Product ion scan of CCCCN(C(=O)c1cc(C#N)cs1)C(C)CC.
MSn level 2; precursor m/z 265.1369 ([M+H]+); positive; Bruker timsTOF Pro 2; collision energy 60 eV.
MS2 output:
64.018[10%];
68.979[5%];
82.995[10%];
107.991[25%];
110.006[34%];
135.002[10%];
135.986[100%]
